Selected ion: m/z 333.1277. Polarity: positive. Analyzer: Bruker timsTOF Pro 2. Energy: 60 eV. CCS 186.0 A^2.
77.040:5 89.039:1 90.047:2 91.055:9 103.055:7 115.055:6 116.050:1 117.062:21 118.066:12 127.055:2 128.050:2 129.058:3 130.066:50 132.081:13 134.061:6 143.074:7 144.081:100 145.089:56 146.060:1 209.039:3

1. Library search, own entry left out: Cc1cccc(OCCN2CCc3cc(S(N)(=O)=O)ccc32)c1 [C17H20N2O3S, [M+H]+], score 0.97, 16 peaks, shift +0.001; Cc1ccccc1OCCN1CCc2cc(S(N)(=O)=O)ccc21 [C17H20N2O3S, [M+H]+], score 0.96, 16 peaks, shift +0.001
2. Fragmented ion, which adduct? [M+H]+
3. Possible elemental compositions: C10H20N8OS2 (+0.8 ppm), C17H20N2O3S (+2.9 ppm), C11H23Cl2FN4O2 (+6.7 ppm), C8H19F2N6O4P (+9.3 ppm); 72 CHNOPSFCl formulas within 10 ppm
4. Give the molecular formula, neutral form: C17H20N2O3S
5. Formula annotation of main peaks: 145.089 C10H11N+, 144.081 C10H10N+, 132.081 C9H10N+, 130.066 C9H8N+, 118.066 C8H8N+
6. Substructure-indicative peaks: 91.055 = benzyl/tropylium; 77.040 = phenyl
7. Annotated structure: Cc1ccc(OCCN2CCc3cc(S(N)(=O)=O)ccc32)cc1
